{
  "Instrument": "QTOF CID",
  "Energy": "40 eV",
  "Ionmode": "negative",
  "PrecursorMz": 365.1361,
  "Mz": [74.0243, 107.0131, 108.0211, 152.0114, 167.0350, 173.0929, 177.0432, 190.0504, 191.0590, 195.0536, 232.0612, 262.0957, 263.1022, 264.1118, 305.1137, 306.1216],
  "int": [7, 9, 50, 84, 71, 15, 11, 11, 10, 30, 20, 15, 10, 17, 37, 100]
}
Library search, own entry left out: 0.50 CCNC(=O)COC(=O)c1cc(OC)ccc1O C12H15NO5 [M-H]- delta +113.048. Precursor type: [M-H]-. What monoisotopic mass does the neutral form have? 366.1427. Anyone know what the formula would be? C17H22N2O7. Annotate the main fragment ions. 306.1216 C15H18N2O5-, 305.1137 C15H17N2O5-, 232.0612 C12H10NO4-, 195.0536 C9H9NO4-, 173.0929 C7H13N2O3-, 167.0350 C8H7O4-, 152.0114 C7H4O4-, 108.0211 C6H4O2-. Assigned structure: O(C)c1ccc(O)c(C(=O)N2CCOC(CN(CC(=O)O)C(C)=O)C2)c1.
